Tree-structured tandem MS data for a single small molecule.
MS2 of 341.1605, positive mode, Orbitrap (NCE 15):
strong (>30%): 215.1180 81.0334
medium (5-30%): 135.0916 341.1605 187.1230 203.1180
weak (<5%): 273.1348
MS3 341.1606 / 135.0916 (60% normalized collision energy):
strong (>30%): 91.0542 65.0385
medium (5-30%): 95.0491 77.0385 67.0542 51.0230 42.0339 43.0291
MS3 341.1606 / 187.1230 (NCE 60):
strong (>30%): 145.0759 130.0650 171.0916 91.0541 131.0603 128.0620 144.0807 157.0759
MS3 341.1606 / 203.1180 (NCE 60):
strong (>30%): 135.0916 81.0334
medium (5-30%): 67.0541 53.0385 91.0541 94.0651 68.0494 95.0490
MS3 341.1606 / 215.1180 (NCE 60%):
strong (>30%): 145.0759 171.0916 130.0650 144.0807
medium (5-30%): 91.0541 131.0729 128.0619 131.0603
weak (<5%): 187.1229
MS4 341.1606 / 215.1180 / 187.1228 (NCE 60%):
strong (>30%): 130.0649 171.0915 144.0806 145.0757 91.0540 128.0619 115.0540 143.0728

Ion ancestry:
C18H21N4O3+, minus C10H10N2O3 gives C8H11N2+
C18H21N4O3+, minus C5H6N2O2 gives C13H15N2O+, minus CO gives C12H15N2+
adduct: [M+H]+
formula: C18H20N4O3
smiles: o1nc(C(=O)N(Cc2cc(C3CC3)n(C)n2)Cc2ccco2)cc1C
